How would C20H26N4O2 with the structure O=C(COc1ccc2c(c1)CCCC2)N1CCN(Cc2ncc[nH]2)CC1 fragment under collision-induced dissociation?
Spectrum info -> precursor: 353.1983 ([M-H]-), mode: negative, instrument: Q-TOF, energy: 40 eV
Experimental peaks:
│ MZ │ relative abundance (%) │
│ 80.0382 │ 4 │
│ 81.0462 │ 3 │
│ 119.0502 │ 2 │
│ 146.0971 │ 15 │
│ 147.0813 │ 67 │
│ 163.0988 │ 2 │
│ 165.1148 │ 100 │
│ 187.0761 │ 4 │
│ 204.1027 │ 15 │
│ 215.1561 │ 17 │
│ 353.2002 │ 4 │
